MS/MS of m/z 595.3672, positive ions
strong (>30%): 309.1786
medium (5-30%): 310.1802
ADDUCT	[2M+Na]+
NEUTRAL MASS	286.1893
FORMULA	C14H26N2O4
PRECURSOR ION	C28H52N4NaO8+
FRAGMENTS	309.1786 C14H26N2NaO4+
INSTRUMENT	Bruker timsTOF Pro 2
COLLISION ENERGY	20 eV
CCS	226.5
